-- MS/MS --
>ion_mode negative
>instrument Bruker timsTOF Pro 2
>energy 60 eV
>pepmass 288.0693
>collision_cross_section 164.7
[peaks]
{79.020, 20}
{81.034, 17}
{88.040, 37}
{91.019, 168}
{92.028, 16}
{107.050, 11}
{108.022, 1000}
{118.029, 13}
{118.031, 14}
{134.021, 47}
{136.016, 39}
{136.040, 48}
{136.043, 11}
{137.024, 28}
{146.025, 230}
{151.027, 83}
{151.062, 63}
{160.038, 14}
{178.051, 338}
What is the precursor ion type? [M-H]-
Assigned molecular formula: C12H13F2NO5
Putative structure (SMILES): c1(OC)cccc(C(=O)NC(C)C(=O)O)c1OC(F)F
